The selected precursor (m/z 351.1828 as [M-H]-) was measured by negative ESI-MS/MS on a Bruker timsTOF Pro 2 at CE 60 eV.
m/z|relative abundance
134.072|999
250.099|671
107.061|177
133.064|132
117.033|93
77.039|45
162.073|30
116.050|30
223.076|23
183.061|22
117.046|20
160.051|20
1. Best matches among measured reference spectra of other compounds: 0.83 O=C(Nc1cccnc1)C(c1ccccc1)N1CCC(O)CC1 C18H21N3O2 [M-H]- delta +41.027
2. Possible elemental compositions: C20H24N4O2 (+0.4 ppm), C14H30Cl2N6 (-2.3 ppm), C19H28O6 (+4.2 ppm), C16H32O6S (-5.3 ppm); 39 CHNOPSFCl formulas within 10 ppm
3. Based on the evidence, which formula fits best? C20H24N4O2
4. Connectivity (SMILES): O=C(Nc1cnc(C2CC2)nc1)C(c1ccccc1)N1CCC(O)CC1
